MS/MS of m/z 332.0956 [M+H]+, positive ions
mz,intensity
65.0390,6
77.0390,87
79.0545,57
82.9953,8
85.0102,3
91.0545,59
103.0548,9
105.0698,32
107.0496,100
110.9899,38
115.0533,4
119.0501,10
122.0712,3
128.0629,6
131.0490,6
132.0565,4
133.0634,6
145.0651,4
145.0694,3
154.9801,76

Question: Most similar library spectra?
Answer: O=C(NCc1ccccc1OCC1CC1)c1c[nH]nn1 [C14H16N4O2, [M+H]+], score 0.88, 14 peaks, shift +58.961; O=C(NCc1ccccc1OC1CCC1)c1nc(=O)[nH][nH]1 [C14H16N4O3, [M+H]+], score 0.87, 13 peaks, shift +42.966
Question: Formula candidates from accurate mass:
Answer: C15H11F2N5O2 (+0.7 ppm), C17H17NO4S (+1.5 ppm), C11H19F2NO6S (-5.4 ppm); 67 CHNOPSFCl formulas within 10 ppm
Question: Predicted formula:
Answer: C17H17NO4S
Question: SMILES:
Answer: O=C(O)c1ccc(C(=O)NCc2ccccc2OC2CCC2)s1
Question: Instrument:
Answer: Bruker timsTOF Pro 2
Question: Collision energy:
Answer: 60 eV
Question: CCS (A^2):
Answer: 179.0
